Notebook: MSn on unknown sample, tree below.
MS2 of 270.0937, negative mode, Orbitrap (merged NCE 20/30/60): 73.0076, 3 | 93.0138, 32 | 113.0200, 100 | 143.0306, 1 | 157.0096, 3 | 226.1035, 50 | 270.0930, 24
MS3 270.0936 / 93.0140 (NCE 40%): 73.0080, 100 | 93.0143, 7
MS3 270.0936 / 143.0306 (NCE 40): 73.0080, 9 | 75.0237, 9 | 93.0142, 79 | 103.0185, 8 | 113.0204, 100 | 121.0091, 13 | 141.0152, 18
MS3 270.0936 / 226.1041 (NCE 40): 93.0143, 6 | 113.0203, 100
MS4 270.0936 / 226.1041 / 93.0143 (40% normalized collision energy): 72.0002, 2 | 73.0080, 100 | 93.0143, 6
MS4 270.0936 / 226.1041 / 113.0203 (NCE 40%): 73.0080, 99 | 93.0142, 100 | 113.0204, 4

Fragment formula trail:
C13H14F2NO3-, minus C7H12FNO3 gives C6H2F-
C13H14F2NO3-, minus CO2 gives C12H14F2NO-, minus C6H12FNO gives C6H2F-
C13H14F2NO3-, minus CO2 gives C12H14F2NO-, minus C6H11NO gives C6H3F2-
Question: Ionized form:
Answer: [M-H]-
Question: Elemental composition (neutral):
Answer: C13H15F2NO3
Question: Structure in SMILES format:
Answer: c1(F)cc(C(=O)NC(CC(C)C)C(=O)O)ccc1F
Question: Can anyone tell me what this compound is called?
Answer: 2-[(3,4-DIFLUOROPHENYL)FORMAMIDO]-4-METHYLPENTANOIC ACID
